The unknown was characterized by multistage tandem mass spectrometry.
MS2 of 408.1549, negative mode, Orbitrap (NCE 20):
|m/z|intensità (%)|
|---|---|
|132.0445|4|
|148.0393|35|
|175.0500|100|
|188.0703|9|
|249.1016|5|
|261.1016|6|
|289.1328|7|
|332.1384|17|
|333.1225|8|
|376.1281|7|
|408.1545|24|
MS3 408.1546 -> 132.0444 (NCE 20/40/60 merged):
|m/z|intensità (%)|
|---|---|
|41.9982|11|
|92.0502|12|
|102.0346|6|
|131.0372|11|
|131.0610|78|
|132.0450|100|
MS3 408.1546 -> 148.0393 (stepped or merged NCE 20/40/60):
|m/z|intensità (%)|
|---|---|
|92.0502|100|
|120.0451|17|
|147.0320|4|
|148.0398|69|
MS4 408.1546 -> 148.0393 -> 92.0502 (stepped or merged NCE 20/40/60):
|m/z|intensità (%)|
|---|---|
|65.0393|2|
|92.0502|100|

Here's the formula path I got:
C22H22N3O5- -(C14H16N2O4)-> C8H6NO-
C22H22N3O5- -(C14H16N2O3)-> C8H6NO2- -(C2O2)-> C6H6N-
{"adduct": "[M-H]-", "formula": "C22H23N3O5", "class": "Organic acids and derivatives > Carboxylic acids and derivatives > Amino acids, peptides, and analogues", "smiles": "c1ccc(CC(NC(=O)CCC2NC(=O)c3ccccc3NC2=O)C(=O)OC)cc1"}
